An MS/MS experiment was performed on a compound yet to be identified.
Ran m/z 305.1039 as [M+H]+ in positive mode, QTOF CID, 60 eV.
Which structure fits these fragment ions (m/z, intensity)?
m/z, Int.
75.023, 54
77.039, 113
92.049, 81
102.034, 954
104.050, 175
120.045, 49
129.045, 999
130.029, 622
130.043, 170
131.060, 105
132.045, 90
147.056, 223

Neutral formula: C17H12N4O2. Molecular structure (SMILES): N#Cc1ccccc1NC(=O)Cn1cnc2ccccc2c1=O.
